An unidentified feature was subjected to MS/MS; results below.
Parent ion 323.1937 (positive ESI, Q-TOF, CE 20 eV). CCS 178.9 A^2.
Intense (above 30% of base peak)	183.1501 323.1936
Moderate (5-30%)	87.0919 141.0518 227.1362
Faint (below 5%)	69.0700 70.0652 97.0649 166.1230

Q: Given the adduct [M+H]+, what is the neutral mass? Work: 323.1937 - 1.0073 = 322.1864 Da.
Elemental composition C18H24F2N2O (+2.3 ppm, RDBE 7), picked from 21 formulas within 10 ppm.
Major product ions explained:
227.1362 C12H17F2N2+, loss of C6H8O
183.1501 C10H19N2O+, loss of C8H6F2
141.0518 C8H7F2+, loss of C10H18N2O
87.0919 C4H11N2+, loss of C14H14F2O
Parts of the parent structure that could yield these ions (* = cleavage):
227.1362 *N1CCC(NC(C)c2cc(F)cc(F)c2)C1
183.1501 *NC1CCN(C(=O)C2CCCC2)C1
141.0518 *C(C)c1cc(F)cc(F)c1
87.0919 *NC1CCN(*)C1
We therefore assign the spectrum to CC(NC1CCN(C(=O)C2CCCC2)C1)c1cc(F)cc(F)c1, a compound of formula C18H24F2N2O.
